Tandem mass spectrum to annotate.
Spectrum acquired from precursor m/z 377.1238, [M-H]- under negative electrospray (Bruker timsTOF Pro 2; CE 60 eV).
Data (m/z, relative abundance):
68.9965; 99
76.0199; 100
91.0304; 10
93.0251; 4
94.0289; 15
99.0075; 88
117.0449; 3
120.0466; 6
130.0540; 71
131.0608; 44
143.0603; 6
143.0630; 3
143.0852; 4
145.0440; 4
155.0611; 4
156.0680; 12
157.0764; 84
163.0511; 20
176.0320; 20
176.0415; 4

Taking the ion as [M-H]-, the neutral mass is 377.1238 + 1.0073 = 378.1311 Da.
formula_candidates=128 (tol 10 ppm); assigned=C18H17F3N4O2; error=+1.9 ppm; rdbe=11
So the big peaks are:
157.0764 C10H9N2-, loss of C8H7F3N2O2
131.0608 C8H7N2-, loss of C10H9F3N2O2
130.0540 C8H6N2-, loss of C10H10F3N2O2
99.0075 C2H2F3O-, loss of C16H14N4O
68.9965 CF3-, loss of C17H16N4O2
Formula C18H17F3N4O2 - structure FC(F)(F)COc1ccc(C(=O)NCCCc2nc3ccccc3[nH]2)cn1.
